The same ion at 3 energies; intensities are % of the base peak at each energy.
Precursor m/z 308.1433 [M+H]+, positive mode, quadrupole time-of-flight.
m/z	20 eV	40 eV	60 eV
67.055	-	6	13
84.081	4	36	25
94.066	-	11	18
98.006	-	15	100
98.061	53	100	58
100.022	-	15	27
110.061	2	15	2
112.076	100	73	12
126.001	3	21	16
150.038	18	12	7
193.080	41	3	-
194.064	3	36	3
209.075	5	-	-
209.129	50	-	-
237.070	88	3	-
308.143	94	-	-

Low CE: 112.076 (C6H10NO+) most intense. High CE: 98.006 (C4H4NS+) most intense.
Write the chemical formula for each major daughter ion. 237.070 C11H13N2O2S+, 209.129 C11H17N2O2+, 194.064 C10H12NOS+, 193.080 C10H13N2S+, 150.038 C8H8NS+, 126.001 C5H4NOS+, 112.076 C6H10NO+, 110.061 C6H8NO+
Give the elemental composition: C15H21N3O2S
Compound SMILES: O=C(Nc1ccsc1)C1CCN(C(=O)N2CCCC2)CC1
